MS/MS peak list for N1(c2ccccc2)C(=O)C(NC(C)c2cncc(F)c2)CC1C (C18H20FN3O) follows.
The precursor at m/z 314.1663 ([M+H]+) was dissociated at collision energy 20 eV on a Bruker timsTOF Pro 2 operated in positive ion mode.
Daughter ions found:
{(120.081,65) / (124.056,15) <C7H7FN+> / (126.072,3) <C7H9FN+> / (191.119,100) <C11H15N2O+> / (314.167,4) <C18H21FN3O+>}
